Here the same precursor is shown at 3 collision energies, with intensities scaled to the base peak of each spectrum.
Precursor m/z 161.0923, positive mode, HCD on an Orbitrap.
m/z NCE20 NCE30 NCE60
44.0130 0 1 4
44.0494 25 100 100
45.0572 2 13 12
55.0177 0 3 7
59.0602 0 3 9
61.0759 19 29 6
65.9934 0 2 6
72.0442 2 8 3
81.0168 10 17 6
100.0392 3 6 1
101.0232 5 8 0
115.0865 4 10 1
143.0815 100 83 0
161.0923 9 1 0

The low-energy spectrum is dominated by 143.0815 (C6H11N2O2+), the high-energy spectrum by 44.0494 (C2H6N+).
ADDUCT: [M+H]+
FORMULA: C6H12N2O3
CLASS: Fatty acids and conjugates
SMILES: N(C)(C)NC(=O)CCC(=O)O
NAME: Daminozide
